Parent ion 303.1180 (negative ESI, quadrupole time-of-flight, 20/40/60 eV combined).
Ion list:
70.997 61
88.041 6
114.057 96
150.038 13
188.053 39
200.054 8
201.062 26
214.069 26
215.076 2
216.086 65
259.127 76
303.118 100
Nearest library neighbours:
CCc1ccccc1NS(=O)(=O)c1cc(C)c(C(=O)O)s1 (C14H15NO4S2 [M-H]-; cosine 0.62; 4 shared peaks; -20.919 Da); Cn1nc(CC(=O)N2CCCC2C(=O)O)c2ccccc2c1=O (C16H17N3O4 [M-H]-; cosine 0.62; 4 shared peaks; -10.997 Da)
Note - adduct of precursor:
[M-H]-
Top-ranked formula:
C16H20N2O2S
Main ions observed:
259.127 C15H19N2S-; 216.086 C13H14NS-; 114.057 C5H8NO2-
What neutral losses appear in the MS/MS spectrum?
CO2 (carbon dioxide) to 259.127
Q: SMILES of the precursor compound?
Cc1ccc(-c2nc(C)c(C(C)N(C)CC(=O)O)s2)cc1
